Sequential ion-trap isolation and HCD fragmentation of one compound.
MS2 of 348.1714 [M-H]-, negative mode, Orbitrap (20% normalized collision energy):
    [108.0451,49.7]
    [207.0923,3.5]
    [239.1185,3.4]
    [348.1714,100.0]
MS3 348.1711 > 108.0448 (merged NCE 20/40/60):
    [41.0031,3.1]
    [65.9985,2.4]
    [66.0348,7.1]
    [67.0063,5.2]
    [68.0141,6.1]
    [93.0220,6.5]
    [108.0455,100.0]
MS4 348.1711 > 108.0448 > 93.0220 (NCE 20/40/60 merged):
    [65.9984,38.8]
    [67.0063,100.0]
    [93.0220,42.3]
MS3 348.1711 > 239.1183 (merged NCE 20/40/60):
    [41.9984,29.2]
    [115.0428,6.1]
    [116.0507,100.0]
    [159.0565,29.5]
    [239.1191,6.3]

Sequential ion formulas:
C21H22N3O2- -(C15H16N2O)-> C6H6NO- -(CH3)-> C5H3NO-
C21H22N3O2- -(C6H7NO)-> C15H15N2O-
{"formula": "C21H23N3O2", "smiles": "Cc1cc(OCC2CCN(C(=O)c3cc4ccccc4[nH]3)CC2)ccn1"}
